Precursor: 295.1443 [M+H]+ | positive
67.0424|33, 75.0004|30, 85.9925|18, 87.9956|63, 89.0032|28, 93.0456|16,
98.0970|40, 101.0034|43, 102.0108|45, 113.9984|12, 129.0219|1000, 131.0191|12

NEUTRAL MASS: 294.1360
FORMULA: C13H19ClN6
FRAGMENTS: 129.0219 C5H6ClN2+; 98.0970 C6H12N+; 67.0424 C4H5N+
SMILES: Cn1ncc(Cl)c1CN1CCC(Cn2cncn2)CC1
INSTRUMENT: Bruker timsTOF Pro 2
COLLISION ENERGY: 60 eV
CCS: 167.1
